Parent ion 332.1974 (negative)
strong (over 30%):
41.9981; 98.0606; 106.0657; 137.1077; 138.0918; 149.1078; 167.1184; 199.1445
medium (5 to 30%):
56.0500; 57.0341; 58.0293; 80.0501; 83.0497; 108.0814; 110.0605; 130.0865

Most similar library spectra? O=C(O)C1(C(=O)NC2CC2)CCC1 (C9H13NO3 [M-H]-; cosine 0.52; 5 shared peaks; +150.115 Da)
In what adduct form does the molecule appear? [M-H]-
Neutral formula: C18H27N3O3
Assign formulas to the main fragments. 199.1445 C10H19N2O2-, 167.1184 C9H15N2O-, 138.0918 C8H12NO-
What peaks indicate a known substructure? 41.9981 = cyanate
Structure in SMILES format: COCC(C)NC(=O)C1CCCN(C(=O)Nc2cccc(C)c2)C1
Instrument: Orbitrap ID-X
CE: 60% (normalized)
